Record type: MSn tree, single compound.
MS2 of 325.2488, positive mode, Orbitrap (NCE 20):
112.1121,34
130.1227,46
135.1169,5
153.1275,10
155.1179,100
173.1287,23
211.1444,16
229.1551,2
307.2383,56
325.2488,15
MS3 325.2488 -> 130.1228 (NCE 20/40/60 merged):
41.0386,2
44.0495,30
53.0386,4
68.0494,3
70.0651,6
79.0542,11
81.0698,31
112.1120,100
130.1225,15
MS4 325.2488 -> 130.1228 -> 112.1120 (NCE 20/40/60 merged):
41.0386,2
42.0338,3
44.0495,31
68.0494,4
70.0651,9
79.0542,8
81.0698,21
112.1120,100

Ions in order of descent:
C18H33N2O3+ -(C11H17NO2)-> C7H16NO+ -(H2O)-> C7H14N+
Adduct	[M+H]+
Formula	C18H32N2O3
Smiles	CN(CC1(O)CCCC1)C(=O)NC1CCOC2(CCCCC2)C1
